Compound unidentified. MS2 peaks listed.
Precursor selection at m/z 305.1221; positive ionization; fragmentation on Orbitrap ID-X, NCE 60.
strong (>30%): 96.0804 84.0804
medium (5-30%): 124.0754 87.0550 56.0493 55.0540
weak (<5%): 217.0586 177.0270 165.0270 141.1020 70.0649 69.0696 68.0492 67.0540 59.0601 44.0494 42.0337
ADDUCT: [M+H]+
NEUTRAL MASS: 304.1147
FRAGMENTS: 124.0754 C7H10NO+; 96.0804 C6H10N+; 87.0550 C3H7N2O+; 84.0804 C5H10N+; 69.0696 C5H9+; 59.0601 C2H7N2+; 56.0493 C3H6N+; 55.0540 C4H7+
DIAGNOSTIC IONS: 84.0804 = tetrahydropyridinium (piperidine type)
FORMULA: C12H15F3N4O2
RDBE: 6
SMILES: NC(=O)CN1CCC(Oc2nccc(C(F)(F)F)n2)CC1
